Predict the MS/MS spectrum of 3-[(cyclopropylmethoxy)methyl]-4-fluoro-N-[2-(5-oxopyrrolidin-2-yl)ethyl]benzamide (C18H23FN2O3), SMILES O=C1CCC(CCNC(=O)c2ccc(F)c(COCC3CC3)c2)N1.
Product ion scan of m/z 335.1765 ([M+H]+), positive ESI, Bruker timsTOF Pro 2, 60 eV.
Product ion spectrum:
>30%:
107.0296 [C7H4F+] / 109.0453 [C7H6F+] / 137.0408 [C8H6FO+] / 153.0358 [C8H6FO2+]
5-30%:
82.0657 [C5H8N+] / 83.0297 / 110.0605 [C6H8NO+] / 152.0511 [C8H7FNO+]
